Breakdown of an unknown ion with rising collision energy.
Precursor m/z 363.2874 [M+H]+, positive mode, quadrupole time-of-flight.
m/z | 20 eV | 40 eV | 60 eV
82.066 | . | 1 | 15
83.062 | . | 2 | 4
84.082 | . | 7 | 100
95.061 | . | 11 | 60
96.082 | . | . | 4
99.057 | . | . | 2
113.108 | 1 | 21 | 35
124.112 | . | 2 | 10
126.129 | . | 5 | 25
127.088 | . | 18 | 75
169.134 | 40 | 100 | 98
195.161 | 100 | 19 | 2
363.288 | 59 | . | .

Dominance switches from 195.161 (C10H19N4+) to 84.082 (C5H10N+) across the collision energy range.
What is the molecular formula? C19H34N6O
Structure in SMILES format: CC(C)N1CCC(NC(=O)N2CCCN(Cc3nccn3C)CC2)CC1
